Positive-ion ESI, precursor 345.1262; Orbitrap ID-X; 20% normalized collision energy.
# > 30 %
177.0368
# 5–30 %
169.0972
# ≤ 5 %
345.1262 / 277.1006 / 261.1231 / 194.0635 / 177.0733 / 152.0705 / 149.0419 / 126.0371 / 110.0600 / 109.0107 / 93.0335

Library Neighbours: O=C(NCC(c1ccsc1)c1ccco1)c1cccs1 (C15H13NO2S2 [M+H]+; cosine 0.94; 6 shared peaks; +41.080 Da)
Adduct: [M+H]+
Formula: C18H20N2O3S
Precursor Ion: C18H21N2O3S+
Rdbe: 10
Smiles: Cc1noc(C)c1CCC(=O)NCC(c1ccsc1)c1ccco1
